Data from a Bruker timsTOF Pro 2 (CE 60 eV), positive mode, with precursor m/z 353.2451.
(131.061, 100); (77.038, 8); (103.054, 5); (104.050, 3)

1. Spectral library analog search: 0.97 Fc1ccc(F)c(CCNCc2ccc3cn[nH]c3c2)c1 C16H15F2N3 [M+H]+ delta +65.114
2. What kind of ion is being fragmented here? [M+H]+
3. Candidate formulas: C22H31F3 (+0.1 ppm), C20H28N6 (+0.8 ppm), C16H33FN2O5 (+1.3 ppm), C12H32N8O2S (+2.6 ppm), C24H32O2 (-6.8 ppm); 26 CHNOPSFCl formulas within 10 ppm
4. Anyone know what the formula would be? C20H28N6
5. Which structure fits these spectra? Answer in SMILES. CN(Cc1ccc2cn[nH]c2c1)CC1CCCN(C)C1c1ccnn1C
